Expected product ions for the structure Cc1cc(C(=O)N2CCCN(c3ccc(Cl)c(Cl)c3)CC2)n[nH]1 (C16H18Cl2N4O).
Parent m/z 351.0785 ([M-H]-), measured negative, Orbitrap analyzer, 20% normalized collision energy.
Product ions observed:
[41.9980,76] = CNO-
[125.0715,57] = C6H9N2O-
[150.0666,29] = C7H8N3O-
[183.9718,55] = C8H4Cl2N-
[185.9874,358] = C8H6Cl2N-
[224.9984,240] = C10H7Cl2N2-
[243.0089,378] = C10H9Cl2N2O-
[351.0777,1000] = C16H17Cl2N4O-
